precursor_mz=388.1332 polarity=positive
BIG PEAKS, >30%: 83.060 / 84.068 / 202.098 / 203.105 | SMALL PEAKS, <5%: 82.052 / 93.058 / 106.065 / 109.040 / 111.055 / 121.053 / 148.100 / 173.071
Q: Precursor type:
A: [M+H]+
Q: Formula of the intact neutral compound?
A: C19H21N3O4S
Q: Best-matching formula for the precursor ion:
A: C19H22N3O4S+
Q: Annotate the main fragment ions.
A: 202.098 C11H12N3O+; 109.040 C5H5N2O+; 84.068 C4H8N2+; 83.060 C4H7N2+
Q: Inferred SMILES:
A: COc1ccc(S(=O)(=O)Nc2c(C)n(C)n(-c3ccccc3)c2=O)cc1C
Q: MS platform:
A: Bruker timsTOF Pro 2
Q: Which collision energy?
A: 40 eV
Q: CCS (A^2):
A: 191.3
